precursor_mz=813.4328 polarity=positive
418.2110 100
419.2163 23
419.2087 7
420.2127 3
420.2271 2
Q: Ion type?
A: [2M+Na]+
Q: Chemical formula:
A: C23H29N3O3
Q: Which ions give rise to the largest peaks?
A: 418.2110 C23H29N3NaO3+
Q: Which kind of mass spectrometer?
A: Bruker timsTOF Pro 2
Q: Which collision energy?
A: 40 eV
Q: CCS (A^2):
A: 284.4
